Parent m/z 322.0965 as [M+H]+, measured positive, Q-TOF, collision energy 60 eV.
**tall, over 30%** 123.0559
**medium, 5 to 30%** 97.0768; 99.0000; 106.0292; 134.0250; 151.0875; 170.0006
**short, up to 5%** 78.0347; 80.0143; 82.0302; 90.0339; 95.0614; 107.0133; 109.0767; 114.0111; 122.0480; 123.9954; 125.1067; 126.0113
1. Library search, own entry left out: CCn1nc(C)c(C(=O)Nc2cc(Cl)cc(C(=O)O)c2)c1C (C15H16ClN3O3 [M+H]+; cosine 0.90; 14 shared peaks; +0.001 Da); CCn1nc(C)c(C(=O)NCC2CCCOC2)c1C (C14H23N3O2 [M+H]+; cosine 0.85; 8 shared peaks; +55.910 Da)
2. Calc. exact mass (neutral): 321.0880
3. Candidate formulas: C16H11F4N3 (+1.0 ppm), C15H16ClN3O3 (+3.8 ppm), C14H16N3O4P (+4.3 ppm), C19H16NO2P (-8.2 ppm), C8H21FN3O5PS (-9.8 ppm); 64 CHNOPSFCl formulas within 10 ppm
4. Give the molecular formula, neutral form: C15H16ClN3O3
5. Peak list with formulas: 170.0006 C7H5ClNO2+, 151.0875 C8H11N2O+, 123.0559 C6H7N2O+, 106.0292 C6H4NO+, 97.0768 C5H9N2+
6. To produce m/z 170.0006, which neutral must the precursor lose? C8H12N2O
7. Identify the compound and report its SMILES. CCn1nc(C)c(C(=O)Nc2ccc(Cl)c(C(=O)O)c2)c1C
